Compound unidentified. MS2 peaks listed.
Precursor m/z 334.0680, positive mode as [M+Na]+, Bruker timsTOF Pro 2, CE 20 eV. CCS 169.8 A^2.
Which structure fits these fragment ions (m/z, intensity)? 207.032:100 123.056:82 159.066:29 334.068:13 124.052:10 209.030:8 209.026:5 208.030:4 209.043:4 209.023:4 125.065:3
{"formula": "C15H15F2NO2S", "smiles": "CCOc1cccc(CS(=O)Cc2c(F)cccc2F)n1"}
